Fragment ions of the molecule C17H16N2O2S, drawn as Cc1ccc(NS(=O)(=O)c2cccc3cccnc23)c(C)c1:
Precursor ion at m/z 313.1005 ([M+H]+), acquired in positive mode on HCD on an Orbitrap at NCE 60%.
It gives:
121.0890:100 C8H11N+
106.0654:34 C7H8N+
120.0812:19 C8H10N+
